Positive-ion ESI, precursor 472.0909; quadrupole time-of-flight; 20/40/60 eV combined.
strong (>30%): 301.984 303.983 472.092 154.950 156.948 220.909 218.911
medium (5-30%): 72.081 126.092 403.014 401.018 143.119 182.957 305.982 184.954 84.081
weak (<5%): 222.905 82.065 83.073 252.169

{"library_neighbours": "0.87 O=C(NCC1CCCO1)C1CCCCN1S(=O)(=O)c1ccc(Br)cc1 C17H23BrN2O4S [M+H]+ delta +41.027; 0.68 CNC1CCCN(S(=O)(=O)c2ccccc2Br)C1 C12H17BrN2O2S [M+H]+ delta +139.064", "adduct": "[M+H]+", "formula": "C19H26BrN3O4S", "diagnostic_ions": "84.081 = tetrahydropyridinium (piperidine type)", "smiles": "O=C(NCCC(=O)N1CCCC1)C1CCCCN1S(=O)(=O)c1ccc(Br)cc1"}
